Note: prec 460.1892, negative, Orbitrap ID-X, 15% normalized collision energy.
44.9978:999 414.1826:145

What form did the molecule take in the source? [M+HCOO]-. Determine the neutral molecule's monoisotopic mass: 415.1907. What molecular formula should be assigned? C22H26FN3O4. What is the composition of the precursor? C23H27FN3O6-. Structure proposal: O=C(NCCN1CCN(c2cccc3c2OCC(CO)O3)CC1)c1ccc(F)cc1. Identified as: Flesinoxan.
